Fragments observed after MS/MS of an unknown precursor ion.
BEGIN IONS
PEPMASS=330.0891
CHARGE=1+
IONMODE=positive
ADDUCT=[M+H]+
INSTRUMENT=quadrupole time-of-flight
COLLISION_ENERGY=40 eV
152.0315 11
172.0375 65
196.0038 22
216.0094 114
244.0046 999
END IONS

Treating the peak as [M+H]+ leaves a neutral of 330.0891 - 1.0073 = 329.0818 Da.
Mass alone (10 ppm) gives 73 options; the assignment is C14H14F3N3OS, error +2.6 ppm, RDBE 8.
Candidate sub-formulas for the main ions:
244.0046 C10H5F3NOS+, loss of C4H10N2
216.0094 C9H5F3NS+, loss of C5H10N2O
Fragments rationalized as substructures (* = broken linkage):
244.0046 *C(=O)c1sc2nc(C(F)(F)F)ccc2c1C
216.0094 *c1sc2nc(C(F)(F)F)ccc2c1C
Candidate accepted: Cc1c(C(=O)N2CCC(N)C2)sc2nc(C(F)(F)F)ccc12, C14H14F3N3OS.
